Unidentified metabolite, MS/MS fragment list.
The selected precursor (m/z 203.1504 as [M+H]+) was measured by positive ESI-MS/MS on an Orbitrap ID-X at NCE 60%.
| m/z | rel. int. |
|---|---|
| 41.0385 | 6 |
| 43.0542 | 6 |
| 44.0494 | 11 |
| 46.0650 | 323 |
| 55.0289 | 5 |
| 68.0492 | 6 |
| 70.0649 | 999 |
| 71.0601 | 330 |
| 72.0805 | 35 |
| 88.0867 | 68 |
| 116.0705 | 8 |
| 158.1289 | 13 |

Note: [M+H]+ assumed; M = 203.1504 - 1.0073 = 202.1431 Da.
One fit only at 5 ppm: C8H18N4O2 (error +0.7 ppm, ring plus double bond equivalents 2).
Annotated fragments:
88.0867 C3H10N3+, loss of C5H9NO2
72.0805 C4H10N+, loss of C4H9N3O2
71.0601 C3H7N2+, loss of C5H12N2O2
70.0649 C4H8N+, loss of C4H11N3O2
46.0650 C2H8N+, loss of C6H11N3O2
Substructure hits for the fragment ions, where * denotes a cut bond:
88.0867 *N=C(N)N(C)C
72.0805 *CCCC(*)N
70.0649 *CCCC(*)N
The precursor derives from (2S)-2-amino-5-[(N,N-dimethylcarbamimidoyl)amino]pentanoic acid (C8H18N4O2), SMILES CN(C)C(N)=NCCCC(N)C(=O)O.
NP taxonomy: Amino acids and Peptides > Small peptides
